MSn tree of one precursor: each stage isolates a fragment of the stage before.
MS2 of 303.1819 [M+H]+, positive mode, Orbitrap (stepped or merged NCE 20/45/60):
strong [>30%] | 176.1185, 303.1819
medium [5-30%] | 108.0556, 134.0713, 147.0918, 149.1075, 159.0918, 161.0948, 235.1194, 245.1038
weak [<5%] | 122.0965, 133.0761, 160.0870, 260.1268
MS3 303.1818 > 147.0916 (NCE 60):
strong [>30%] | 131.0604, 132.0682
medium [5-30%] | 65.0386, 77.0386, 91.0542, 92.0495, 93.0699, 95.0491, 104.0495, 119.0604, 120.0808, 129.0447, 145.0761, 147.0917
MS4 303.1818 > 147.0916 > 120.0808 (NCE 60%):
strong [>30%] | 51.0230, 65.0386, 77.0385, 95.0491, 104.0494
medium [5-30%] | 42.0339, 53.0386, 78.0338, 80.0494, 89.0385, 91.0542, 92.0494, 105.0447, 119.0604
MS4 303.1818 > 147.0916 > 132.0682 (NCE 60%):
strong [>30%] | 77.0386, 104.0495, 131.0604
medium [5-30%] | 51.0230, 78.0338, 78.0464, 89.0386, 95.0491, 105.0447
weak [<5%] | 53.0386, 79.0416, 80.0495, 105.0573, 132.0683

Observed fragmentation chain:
C16H23N4O2+ -(C7H12N2O2)-> C9H11N2+ -(CHN)-> C8H10N+
C16H23N4O2+ -(C7H12N2O2)-> C9H11N2+ -(CH3)-> C8H8N2+
Elemental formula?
C16H22N4O2
Based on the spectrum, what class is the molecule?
Amino acids, peptides, and analogues
Identify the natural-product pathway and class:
Alkaloids; Histidine alkaloids; Imidazole alkaloids
What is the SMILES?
C=CC(C)(C)c1[nH]cnc1C=C1NC(=O)C(C(C)C)NC1=O
Which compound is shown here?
Aurantiamine
